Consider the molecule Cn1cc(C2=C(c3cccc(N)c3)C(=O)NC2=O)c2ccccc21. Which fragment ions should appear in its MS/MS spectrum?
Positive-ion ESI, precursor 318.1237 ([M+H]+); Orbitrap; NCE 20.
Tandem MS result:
strong (over 30%): 318.1239 [C19H16N3O2+]
medium (5 to 30%): 301.0973 [C19H13N2O2+]	300.1132 [C19H14N3O+]	303.1007 [C18H13N3O2+]	275.1180 [C18H15N2O+]
weak (up to 5%): 247.1224 [C17H15N2+]	144.0439 [C9H6NO+]	106.0647
